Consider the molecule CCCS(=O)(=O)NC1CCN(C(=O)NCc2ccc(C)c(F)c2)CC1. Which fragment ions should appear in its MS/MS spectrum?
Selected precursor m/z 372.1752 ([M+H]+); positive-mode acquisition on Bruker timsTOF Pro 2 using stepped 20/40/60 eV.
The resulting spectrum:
**DOMINANT, > 30 %** 84.081 [C5H10N+], 123.061 [C8H8F+], 207.117, 233.096, 282.117, 372.176 [C17H27FN3O3S+]
**INTERMEDIATE, 5–30 %** 105.071, 327.138
Ion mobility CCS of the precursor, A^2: 183.9
